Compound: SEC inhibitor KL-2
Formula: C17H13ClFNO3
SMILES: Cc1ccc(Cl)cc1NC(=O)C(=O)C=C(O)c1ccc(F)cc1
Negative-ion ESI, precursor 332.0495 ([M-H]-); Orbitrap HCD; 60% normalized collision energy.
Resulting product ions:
+++ [over 30%]:
41.0029 [C2HO-] 95.0298 [C6H4F-] 137.0403 [C8H6FO-] 140.0267 [C7H7ClN-]
